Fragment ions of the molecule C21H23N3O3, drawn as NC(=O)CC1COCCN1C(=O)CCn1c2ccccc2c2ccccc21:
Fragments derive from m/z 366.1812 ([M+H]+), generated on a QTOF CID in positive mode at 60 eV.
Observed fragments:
{"m_z": [180.0818, 152.0625, 153.0701, 86.0601], "ab": [100, 11, 7, 5], "assignment": ["C13H10N+", "", "", "C4H8NO+"]}
